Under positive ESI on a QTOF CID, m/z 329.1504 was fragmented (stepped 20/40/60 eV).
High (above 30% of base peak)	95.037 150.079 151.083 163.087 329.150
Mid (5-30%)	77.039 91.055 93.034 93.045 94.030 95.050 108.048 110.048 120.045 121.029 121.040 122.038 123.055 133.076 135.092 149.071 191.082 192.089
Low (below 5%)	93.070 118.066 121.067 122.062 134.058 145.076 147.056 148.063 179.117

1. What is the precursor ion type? [M+H]+
2. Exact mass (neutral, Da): 328.1423
3. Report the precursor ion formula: C18H21N2O4+
4. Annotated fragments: 163.087 C9H11N2O+; 150.079 C8H10N2O+; 123.055 C6H7N2O+; 121.040 C6H5N2O+; 95.037 C5H5NO+
5. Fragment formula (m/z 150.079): C8H10N2O+
6. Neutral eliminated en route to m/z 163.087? C9H10O3
7. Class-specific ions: 77.039 = phenyl
8. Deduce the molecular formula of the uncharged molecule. C18H20N2O4
9. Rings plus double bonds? 10
10. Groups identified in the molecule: amide; benzene ring; pyridine
11. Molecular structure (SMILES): c12cccnc1OC(C)CN2C(=O)COc1ccccc1OCC
